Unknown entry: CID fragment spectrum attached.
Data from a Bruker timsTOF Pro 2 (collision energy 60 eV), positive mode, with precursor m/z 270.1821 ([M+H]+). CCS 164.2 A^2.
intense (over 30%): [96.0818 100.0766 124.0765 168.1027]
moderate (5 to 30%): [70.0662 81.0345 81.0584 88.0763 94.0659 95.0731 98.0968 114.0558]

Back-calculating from [M+H]+, 270.1821 - 1.0073 yields a neutral mass of 269.1748 Da.
Candidates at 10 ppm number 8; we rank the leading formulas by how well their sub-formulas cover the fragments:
C13H23N3O3 +3.3 ppm, 100%
C11H20FN7 -5.9 ppm, 82%
C7H24N7O2P +7.1 ppm, 43%
C13H23F4N -6.8 ppm, 18%
C8H24ClN7O +6.5 ppm, 13%
The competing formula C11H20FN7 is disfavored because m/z 168.1027, explained by C13H23N3O3 as C9H14NO2+, is not a subformula ion of it.
C13H23N3O3 explains the most fragment signal, so it is taken as the formula (+3.3 ppm, 4 rings plus double bonds).
Fragment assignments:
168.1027 C9H14NO2+, loss of C4H10N2O
124.0765 C7H10NO+, loss of C6H14N2O2
114.0558 C5H8NO2+, loss of C8H16N2O
100.0766 C5H10NO+, loss of C8H14N2O2; methylene-morpholinium
98.0968 C6H12N+, loss of C7H12N2O3
96.0818 C6H10N+, loss of C7H14N2O3
94.0659 C6H8N+, loss of C7H16N2O3
81.0345 C5H5O+, loss of C8H19N3O2
70.0662 C4H8N+, loss of C9H16N2O3
Structure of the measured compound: N-methyl-2-[3-(morpholine-4-carbonyl)piperidin-1-yl]acetamide, C13H23N3O3, CNC(=O)CN1CCCC(C(=O)N2CCOCC2)C1.
